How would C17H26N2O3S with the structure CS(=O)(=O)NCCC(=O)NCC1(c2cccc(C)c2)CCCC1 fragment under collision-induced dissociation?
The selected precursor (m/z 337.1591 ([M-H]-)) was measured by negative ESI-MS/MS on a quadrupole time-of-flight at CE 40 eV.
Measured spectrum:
93.9969 100 CH4NO2S-
159.1181 36 C12H15-
230.1553 32 C15H20NO-
78.9731 26 HNO2S-
78.9859 14 CH3O2S-
259.1822 8 C16H23N2O-
337.1604 4 C17H25N2O3S-
